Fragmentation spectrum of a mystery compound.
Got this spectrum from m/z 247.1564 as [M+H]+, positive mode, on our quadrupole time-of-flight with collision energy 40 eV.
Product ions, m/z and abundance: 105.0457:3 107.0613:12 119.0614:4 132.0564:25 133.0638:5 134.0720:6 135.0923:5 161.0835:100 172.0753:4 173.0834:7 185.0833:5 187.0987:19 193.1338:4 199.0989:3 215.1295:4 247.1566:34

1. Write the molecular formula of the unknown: C13H18N4O
2. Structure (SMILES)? COC1CCN(c2cc(C)cc3ncnn23)CC1
